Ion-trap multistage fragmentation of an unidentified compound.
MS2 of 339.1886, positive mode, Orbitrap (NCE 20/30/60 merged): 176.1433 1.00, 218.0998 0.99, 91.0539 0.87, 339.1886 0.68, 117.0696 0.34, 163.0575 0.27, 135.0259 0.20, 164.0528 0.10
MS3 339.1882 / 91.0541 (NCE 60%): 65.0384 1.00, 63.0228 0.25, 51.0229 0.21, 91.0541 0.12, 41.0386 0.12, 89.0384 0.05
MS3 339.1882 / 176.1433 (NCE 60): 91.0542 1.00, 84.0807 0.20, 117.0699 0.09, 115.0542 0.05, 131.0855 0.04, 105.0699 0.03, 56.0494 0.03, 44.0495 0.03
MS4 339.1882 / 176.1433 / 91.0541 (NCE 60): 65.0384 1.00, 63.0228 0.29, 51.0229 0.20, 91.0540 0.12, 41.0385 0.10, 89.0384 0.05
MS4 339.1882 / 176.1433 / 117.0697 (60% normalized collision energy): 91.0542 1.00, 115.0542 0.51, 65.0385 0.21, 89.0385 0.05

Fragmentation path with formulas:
C21H27N2S+, minus C14H20N2S gives C7H7+
C21H27N2S+, minus C9H9NS gives C12H18N+, minus C5H11N gives C7H7+
C21H27N2S+, minus C9H9NS gives C12H18N+, minus C3H9N gives C9H9+
adduct: [M+H]+
formula: C21H26N2S
smiles: Cc1cc(C)cc(NC(=S)N2CCC(Cc3ccccc3)CC2)c1
name: 4-benzyl-N-(3,5-dimethylphenyl)piperidine-1-carbothioamide
